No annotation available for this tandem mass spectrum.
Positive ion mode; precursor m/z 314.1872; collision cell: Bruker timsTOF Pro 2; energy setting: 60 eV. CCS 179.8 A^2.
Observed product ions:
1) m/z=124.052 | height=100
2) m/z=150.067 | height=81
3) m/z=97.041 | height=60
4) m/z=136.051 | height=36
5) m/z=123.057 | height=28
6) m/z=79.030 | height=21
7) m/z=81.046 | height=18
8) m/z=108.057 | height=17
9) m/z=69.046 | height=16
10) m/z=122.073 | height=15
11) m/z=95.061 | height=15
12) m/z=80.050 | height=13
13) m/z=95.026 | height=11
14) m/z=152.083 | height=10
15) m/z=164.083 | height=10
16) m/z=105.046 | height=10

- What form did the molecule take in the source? [M+H]+
- Elemental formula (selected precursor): C18H24N3O2+
- Suggest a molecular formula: C18H23N3O2
- Any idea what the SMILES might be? CCOc1nccnc1N1CCC(Oc2ccc(C)cc2)CC1
